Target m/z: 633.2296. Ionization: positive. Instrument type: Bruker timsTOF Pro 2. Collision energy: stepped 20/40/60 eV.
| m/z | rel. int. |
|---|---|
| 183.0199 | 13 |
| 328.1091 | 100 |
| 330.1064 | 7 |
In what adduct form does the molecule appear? [2M+Na]+. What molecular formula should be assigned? C15H19N3O2S. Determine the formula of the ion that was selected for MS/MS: C30H38N6NaO4S2+. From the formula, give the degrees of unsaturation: 8. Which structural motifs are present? amide, thioether, benzene ring. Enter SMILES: CC(Cc1nnc(SCC(=O)N(C)C)o1)c1ccccc1.
